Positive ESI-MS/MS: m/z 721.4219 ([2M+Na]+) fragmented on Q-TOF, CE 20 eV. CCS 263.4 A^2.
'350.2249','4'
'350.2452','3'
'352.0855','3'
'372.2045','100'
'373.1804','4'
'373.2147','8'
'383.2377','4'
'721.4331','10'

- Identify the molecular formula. C19H28FN3O2
